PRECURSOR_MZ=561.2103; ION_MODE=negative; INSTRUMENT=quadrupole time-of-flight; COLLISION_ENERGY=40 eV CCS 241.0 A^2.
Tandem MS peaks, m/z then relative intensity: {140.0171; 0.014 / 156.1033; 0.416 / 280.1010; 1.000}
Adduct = [2M-H]-
Neutral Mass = 281.1086
Precursor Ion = C28H37N2O6S2-
Fragments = 280.1010 C14H18NO3S-; 156.1033 C8H14NO2-
Formula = C14H19NO3S
Rdbe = 6
Groups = carboxylic acid, amide, thiophene
Smiles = O=C(Cc1ccsc1)NCC1(C(=O)O)CCCCC1
Name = 1-{[2-(thiophen-3-yl)acetamido]methyl}cyclohexane-1-carboxylic acid
